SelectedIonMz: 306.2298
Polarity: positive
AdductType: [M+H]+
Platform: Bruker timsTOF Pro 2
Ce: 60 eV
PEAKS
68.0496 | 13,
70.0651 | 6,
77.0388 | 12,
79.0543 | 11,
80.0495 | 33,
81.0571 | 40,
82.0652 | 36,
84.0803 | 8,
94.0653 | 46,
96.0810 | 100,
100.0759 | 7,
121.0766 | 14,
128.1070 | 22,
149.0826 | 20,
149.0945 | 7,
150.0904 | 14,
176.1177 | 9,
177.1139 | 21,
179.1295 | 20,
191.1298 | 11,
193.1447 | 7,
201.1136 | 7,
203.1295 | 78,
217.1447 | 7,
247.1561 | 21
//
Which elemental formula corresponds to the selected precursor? C16H28N5O+
Give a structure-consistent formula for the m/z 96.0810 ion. C6H10N+
From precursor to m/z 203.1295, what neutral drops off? C5H13NO
From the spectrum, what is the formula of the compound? C16H27N5O
Groups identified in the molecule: methoxy; tertiary amine; aniline nitrogen; pyrrolidine; pyrimidine
Proposed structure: n1cnc(N2CCCC2)cc1N(C)CC1CC(OC)CN1C
